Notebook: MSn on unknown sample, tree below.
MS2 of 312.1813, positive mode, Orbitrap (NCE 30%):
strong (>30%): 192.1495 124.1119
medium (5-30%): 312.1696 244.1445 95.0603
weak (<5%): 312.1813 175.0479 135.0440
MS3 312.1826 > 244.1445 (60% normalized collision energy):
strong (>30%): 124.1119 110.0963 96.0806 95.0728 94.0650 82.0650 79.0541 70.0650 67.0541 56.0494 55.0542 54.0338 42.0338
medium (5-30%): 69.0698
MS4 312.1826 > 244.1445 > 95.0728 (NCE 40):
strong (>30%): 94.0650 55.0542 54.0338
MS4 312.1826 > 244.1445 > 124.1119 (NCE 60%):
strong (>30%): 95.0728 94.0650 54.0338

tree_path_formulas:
C17H22N5O+ -(C3H4N2)-> C14H18N3O+ -(C8H9N2O)-> C6H9N+
C17H22N5O+ -(C3H4N2)-> C14H18N3O+ -(C6H4N2O)-> C8H14N+
So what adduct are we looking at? [M+H]+
Give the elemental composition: C17H21N5O
2D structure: N#Cc1ccnc(OCC2CCN(CCn3cccn3)CC2)c1
